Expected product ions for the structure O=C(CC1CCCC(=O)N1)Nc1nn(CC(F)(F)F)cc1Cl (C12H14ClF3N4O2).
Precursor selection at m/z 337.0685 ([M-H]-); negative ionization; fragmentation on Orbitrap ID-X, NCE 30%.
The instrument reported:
* 96.0449 -> 10
* 155.0819 -> 11
* 177.9982 -> 22
* 180.0771 -> 11
* 198.0044 -> 100
* 206.9720 -> 7
* 317.0616 -> 92
* 337.0679 -> 28
